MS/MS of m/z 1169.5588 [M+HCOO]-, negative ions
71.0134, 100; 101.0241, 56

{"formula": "C53H88O25", "class": "Lipids and lipid-like molecules > Steroids and steroid derivatives > Steroidal glycosides", "groups": "alcohol; methoxy; glycoside; steroid-type tetracycle", "smiles": "COC1CC(OC2CCC3(C)C(=CCC4C3CCC3(C)C(C(C)O)CCC43O)C2)OC(C)C1OC1OC(C)C(OC2OC(COC3OC(COC4OC(CO)C(O)C(O)C4O)C(O)C(O)C3O)C(O)C(O)C2O)C(OC)C1O", "instrument": "Orbitrap ID-X", "collision_energy": "NCE 15/20/60 merged"}
